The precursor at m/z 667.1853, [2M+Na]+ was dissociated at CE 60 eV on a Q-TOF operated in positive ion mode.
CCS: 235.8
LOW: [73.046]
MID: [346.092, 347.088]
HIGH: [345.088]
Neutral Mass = 322.0987
Formula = C15H18N2O4S
Precursor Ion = C30H36N4NaO8S2+
Fragments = 345.088 C15H18N2NaO4S+
Smiles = COc1cc(C)cc(-c2noc(CC3CCCS3(=O)=O)n2)c1
Name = 2-{[3-(3-methoxy-5-methylphenyl)-1,2,4-oxadiazol-5-yl]methyl}-1lambda6-thiolane-1,1-dione
